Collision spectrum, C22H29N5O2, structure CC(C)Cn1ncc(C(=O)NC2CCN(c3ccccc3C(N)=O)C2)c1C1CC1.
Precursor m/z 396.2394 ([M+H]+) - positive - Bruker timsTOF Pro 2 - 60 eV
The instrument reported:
107.061 100 C6H7N2+
154.066 70 C11H8N+
135.056 41 C7H7N2O+
80.050 40 C5H6N+
105.034 23 C7H5O+
163.124 14 C10H15N2+
77.039 9 C6H5+
191.118 8 C11H15N2O+
172.077 4 C11H10NO+
108.045 3
132.046 3 C8H6NO+
